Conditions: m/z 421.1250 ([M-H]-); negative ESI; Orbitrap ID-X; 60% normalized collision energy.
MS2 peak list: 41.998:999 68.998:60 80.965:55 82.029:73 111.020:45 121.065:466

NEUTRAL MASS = 422.1325
CANDIDATE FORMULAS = C19H22N2O9 (-0.6 ppm), C24H18N6S (+2.2 ppm), C14H31ClN2O6S2 (+2.5 ppm), C17H27ClF4O3S (+4.1 ppm), C21H16F2N6O2 (+4.7 ppm); 111 CHNOPSFCl formulas within 5 ppm
FORMULA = C19H22N2O9
FRAGMENTS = 121.065 C8H9O-; 111.020 C4H3N2O2-; 68.998 C3HO2-; 41.998 CNO-
RDBE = 10
NP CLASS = Carbohydrates; Nucleosides; Pyrimidine nucleos(t)ides
NAME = kipukasin D
SMILES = COc1cc(C)c(C(=O)OC2C(CO)OC(n3ccc(=O)[nH]c3=O)C2O)c(OC)c1
REPORTED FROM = Aspergillus versicolor
